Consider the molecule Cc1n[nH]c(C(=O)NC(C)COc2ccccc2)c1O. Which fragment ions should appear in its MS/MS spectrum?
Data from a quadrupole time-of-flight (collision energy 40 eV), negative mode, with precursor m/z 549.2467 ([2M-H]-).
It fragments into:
Tall (> 30 %):
93.034; 180.078
Medium (5–30 %):
123.020; 274.120
CCS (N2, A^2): 233.0
